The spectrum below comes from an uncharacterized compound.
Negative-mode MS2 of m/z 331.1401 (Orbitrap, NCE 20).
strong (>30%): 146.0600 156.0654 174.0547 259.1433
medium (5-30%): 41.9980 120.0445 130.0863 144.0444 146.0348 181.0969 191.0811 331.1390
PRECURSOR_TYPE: [M-H]-
Which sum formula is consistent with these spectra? C16H20N4O4
SMILES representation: CCC(C)C(NC(=O)C(C)n1nnc2ccccc2c1=O)C(=O)O
Name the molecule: EiM07-17605
